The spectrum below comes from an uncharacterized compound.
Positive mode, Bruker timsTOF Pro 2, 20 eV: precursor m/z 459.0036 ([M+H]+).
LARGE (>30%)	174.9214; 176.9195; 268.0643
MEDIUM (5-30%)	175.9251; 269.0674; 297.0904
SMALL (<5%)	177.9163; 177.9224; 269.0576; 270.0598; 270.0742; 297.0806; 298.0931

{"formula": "C17H19BrN2O4S2", "groups": "amide; sulfonamide; benzene ring; morpholine; thiophene; aryl bromide", "smiles": "Cc1ccc(C(=O)NCc2ccc(Br)s2)cc1S(=O)(=O)N1CCOCC1"}
